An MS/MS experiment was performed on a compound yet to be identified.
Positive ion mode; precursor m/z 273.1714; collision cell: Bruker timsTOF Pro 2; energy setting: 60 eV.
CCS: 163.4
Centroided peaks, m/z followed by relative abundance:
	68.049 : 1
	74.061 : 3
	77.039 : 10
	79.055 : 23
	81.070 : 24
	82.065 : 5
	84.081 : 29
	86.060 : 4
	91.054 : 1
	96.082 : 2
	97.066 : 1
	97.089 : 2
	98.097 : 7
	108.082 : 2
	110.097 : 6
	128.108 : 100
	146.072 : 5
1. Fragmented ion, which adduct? [M+H]+
2. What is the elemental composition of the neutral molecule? C15H20N4O
3. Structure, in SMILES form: OCC1CCCCN1Cc1nncn1-c1ccccc1
4. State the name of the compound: [(2R)-1-[(4-phenyl-4H-1,2,4-triazol-3-yl)methyl]piperidin-2-yl]methanol
